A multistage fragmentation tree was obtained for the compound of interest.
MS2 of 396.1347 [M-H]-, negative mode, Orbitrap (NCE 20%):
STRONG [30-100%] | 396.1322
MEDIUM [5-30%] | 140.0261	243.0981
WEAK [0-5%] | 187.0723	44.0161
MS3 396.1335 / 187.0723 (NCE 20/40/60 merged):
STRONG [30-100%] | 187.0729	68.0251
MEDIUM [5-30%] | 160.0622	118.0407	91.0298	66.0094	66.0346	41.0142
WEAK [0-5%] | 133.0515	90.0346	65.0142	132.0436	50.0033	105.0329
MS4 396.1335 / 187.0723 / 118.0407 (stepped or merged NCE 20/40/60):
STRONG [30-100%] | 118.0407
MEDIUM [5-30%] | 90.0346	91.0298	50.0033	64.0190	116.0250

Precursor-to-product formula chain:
C19H19ClN7O-, minus C11H12ClNO gives C8H7N6-, minus C2H3N3 gives C6H4N3-
{"formula": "C19H20ClN7O", "smiles": "Cc1ccc(NC(=O)C2CCCN(c3ccc(-n4cncn4)nn3)C2)c(Cl)c1"}
